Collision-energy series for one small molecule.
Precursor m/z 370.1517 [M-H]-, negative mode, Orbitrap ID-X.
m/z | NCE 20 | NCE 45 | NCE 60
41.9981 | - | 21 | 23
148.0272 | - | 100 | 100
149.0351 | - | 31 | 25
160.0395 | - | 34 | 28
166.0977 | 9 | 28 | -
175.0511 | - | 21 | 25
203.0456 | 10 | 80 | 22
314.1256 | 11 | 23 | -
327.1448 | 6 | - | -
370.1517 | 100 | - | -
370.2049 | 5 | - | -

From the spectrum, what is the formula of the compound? C18H21N5O4
Identify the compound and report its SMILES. Cc1noc(C2CCN(C(=O)Nc3ccc4c(c3)NC(=O)C(C)O4)CC2)n1
